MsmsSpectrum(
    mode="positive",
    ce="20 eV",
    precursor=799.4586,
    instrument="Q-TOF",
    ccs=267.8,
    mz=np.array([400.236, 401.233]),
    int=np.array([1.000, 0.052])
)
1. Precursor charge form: [2M+H]+
2. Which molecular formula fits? C21H29N5O3
